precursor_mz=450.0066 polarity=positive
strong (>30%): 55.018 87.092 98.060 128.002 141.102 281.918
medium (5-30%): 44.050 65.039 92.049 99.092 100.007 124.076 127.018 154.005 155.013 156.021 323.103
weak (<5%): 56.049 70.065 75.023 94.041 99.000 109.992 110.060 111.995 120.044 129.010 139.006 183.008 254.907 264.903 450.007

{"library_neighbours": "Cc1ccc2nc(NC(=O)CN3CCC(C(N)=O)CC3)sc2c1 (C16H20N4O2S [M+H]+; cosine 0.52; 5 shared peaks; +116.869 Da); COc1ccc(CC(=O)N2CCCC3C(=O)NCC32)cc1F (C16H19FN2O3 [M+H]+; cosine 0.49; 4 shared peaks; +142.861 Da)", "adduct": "[M+H]+", "neutral_mass": "449.0003", "formula": "C15H17ClIN3O3", "fragments": "141.102 C7H13N2O+; 128.002 C6H5ClO+; 55.018 C3H3O+", "rdbe": "8", "smiles": "C=CC(=O)N1CCN(C(=O)CNc2cc(I)c(Cl)cc2O)CC1", "name": "K-Ras(G12C) inhibitor 12", "instrument": "Orbitrap ID-X, MSn scans merged into one pseudo-MS2", "collision_energy": "stepped or merged NCE 20/30/40/60"}
